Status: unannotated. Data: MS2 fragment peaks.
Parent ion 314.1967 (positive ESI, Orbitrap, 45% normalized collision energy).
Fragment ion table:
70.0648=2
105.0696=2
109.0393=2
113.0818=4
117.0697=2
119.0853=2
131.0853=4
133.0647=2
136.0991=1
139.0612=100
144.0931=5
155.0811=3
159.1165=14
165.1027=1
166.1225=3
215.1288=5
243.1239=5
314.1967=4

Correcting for [M+H]+, the parent compound comes out at 314.1967 - 1.0073 = 313.1894 Da.
The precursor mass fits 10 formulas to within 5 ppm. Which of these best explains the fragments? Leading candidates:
C17H31NS2 -1.2 ppm, 71%
C17H23N5O -2.7 ppm, 97%
C9H25ClFN9 -3.6 ppm, 19%
C10H28N5O4P +4.9 ppm, 14%
With C17H23N5O, the peak at m/z 113.0818 becomes C4H9N4+; with C17H31NS2 it stays unassigned.
Preferred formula C17H23N5O -- -2.7 ppm, RDBE 9, strongest fragment support.
Product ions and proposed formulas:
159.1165 C12H15+, loss of C5H9N5O
144.0931 C11H12+, loss of C6H12N5O
139.0612 C5H7N4O+, loss of C12H17N
131.0853 C10H11+, loss of C7H13N5O
113.0818 C4H9N4+, loss of C13H15NO
Formula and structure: C17H23N5O; Cc1ccc(C2CCN(C(=O)Nc3nc(C)n(C)n3)C2)c(C)c1
